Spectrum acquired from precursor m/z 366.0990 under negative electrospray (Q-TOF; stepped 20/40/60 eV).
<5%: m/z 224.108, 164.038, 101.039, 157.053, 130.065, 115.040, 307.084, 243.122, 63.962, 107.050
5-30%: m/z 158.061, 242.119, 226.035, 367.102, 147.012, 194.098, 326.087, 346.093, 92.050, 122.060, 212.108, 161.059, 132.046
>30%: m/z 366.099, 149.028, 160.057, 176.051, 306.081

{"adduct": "[M-H]-", "formula": "C15H20F3NO4S", "smiles": "Cc1ccc(CNS(=O)(=O)CC2CCOC2)c(OCC(F)(F)F)c1"}
